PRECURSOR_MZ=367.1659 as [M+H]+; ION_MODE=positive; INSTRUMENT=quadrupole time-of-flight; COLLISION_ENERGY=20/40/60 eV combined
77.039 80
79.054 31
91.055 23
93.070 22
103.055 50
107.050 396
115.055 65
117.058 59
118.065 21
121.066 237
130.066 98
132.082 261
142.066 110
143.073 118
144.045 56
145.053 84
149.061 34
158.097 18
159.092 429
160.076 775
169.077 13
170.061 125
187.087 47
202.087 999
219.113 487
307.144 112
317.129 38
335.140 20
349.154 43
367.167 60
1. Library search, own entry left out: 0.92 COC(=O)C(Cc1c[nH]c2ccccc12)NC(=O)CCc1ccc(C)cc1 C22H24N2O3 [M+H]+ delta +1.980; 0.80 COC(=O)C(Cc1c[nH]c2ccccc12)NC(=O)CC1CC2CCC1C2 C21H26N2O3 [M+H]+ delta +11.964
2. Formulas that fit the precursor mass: C15H27ClF4O3 (+0.4 ppm), C21H22N2O4 (+1.8 ppm), C22H18N6 (-1.8 ppm), C20H25F2O2P (+7.1 ppm), C8H22ClF3N10O (-8.9 ppm); 80 CHNOPSFCl formulas within 10 ppm
3. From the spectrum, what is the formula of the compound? C21H22N2O4
4. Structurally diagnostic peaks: 159.092 = tryptophan immonium; 130.066 = indolylmethyl (quinolinium)
5. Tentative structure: COC(=O)C(Cc1c[nH]c2ccccc12)NC(=O)CCc1ccccc1O
